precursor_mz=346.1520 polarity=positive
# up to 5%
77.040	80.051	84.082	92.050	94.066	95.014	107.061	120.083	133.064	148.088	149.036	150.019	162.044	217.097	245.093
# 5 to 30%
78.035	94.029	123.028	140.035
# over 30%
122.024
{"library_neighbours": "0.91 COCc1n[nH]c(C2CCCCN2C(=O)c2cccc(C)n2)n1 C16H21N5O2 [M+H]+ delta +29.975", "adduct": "[M+H]+", "neutral_mass": "345.1437", "formula": "C16H19N5O4", "groups": "carboxylic acid, amide, methoxy, pyridine, piperidine", "name": "6-{2-[5-(methoxymethyl)-1H-1,2,4-triazol-3-yl]piperidine-1-carbonyl}pyridine-3-carboxylic acid", "smiles": "COCc1nc(C2CCCCN2C(=O)c2ccc(C(=O)O)cn2)n[nH]1", "instrument": "Bruker timsTOF Pro 2", "collision_energy": "60 eV", "ccs": "182.6"}
